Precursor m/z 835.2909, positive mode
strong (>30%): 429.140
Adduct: [2M+Na]+
Neutral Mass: 406.1504
Formula: C21H21F3N2O3
Instrument: Bruker timsTOF Pro 2
Collision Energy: 40 eV
Ccs: 284.1
